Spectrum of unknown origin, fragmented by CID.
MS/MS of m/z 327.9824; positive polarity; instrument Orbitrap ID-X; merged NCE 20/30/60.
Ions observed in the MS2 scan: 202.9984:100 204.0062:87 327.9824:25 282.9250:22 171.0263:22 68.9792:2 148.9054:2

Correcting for [M+H]+, the parent compound comes out at 327.9824 - 1.0073 = 326.9751 Da.
The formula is C13H14BrNS2 (+0.1 ppm, RDBE 7).
Interpretation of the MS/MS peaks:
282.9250 C11H8BrS2+, loss of dimethylamine or ethylamine (C2H7N)
204.0062 C11H8S2+, loss of C2H7BrN
202.9984 C11H7S2+, loss of C2H8BrN
Cleaved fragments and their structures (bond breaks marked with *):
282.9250 *Cc1ccccc1Sc1ccc(Br)s1
204.0062 *Cc1ccccc1Sc1ccc(*)s1
202.9984 *Cc1ccccc1Sc1ccc(*)s1
Assigned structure CN(C)Cc1ccccc1Sc1ccc(Br)s1; molecular formula C13H14BrNS2.
Remember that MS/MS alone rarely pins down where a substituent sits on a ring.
